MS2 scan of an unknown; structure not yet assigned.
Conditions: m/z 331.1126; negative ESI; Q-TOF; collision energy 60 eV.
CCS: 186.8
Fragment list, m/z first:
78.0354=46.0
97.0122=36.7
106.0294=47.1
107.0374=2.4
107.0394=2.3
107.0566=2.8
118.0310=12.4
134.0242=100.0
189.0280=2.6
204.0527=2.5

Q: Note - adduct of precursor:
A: [M-H]-
Q: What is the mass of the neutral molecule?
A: 332.1195
Q: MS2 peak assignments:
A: 134.0242 C7H4NO2-, 106.0294 C6H4NO-, 78.0354 C5H4N-
Q: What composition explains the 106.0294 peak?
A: C6H4NO-
Q: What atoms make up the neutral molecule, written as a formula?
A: C17H20N2O3S
Q: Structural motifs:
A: amide, methoxy, benzene ring, thiophene
Q: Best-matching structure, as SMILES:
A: c1cc(OC)ccc1NC(=O)CN(CC)C(=O)c1ccc(C)s1
